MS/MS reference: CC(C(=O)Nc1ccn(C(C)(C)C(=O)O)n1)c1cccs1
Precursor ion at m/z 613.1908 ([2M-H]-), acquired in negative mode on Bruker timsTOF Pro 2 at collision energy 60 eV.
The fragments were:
220.0551/100
154.0326/54
124.0872/4
111.0268/11
108.0199/9
107.0611/6
82.0408/6
